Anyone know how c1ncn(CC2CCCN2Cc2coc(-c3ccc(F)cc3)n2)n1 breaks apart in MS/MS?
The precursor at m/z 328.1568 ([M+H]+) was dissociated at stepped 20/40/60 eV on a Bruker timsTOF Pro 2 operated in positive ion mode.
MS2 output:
101.039 ... 19; 121.045 ... 100; 123.025 ... 2; 148.056 ... 24 <C9H7FN+>; 176.051 ... 28 <C10H7FNO+>; 259.125 ... 80 <C15H16FN2O+>; 328.157 ... 15 <C17H19FN5O+>
CCS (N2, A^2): 176.8
